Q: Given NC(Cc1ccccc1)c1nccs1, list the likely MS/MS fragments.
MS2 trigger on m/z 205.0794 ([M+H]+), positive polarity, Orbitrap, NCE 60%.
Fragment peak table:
strong (>30%): 58.9951 86.0061 103.0545 173.0301
medium (5-30%): 120.0811 128.0624 130.0655 147.0268 154.0657 186.0381 188.0537
